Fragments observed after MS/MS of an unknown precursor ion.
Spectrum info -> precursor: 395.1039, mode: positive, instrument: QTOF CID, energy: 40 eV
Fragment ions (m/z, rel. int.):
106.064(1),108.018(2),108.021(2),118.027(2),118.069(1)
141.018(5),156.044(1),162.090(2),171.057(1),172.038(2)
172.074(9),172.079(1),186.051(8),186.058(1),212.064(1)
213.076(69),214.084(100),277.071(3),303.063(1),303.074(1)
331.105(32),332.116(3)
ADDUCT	[M+Na]+
FORMULA	C19H20N2O4S
SMILES	N#Cc1ccccc1OCc1ccc(C(=O)NCC2(S(C)=O)CCC2)o1
NAME	5-[(2-cyanophenoxy)methyl]-N-[(1-methanesulfinylcyclobutyl)methyl]furan-2-carboxamide
